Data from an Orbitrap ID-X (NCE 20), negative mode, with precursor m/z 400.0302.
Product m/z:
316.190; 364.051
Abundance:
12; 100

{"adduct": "[M+Cl]-", "formula": "C16H16ClN3O3S", "class": "Organoheterocyclic compounds > Diazanaphthalenes > Benzodiazines", "smiles": "Cc1ccccc1N1C(=O)c2cc(S(N)(=O)=O)c(Cl)cc2NC1C", "name": "BIDD:GT0410"}
